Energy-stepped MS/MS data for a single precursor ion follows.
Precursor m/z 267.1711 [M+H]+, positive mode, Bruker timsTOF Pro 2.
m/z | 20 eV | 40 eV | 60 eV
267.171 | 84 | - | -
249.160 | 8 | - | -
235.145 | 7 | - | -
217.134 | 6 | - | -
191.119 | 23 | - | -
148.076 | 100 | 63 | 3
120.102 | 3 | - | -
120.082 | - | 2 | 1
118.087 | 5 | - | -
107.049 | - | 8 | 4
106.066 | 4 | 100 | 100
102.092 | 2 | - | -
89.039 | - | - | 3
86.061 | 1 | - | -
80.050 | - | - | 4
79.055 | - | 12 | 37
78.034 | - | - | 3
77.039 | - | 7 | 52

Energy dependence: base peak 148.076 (C9H10NO+) at low CE -> 106.066 (C7H8N+) at high CE.
fragments	191.119 C11H15N2O+, 148.076 C9H10NO+, 106.066 C7H8N+, 79.055 C6H7+, 77.039 C6H5+
formula	C14H22N2O3
smiles	COCC(O)CN(C)Cc1cccc(NC(C)=O)c1
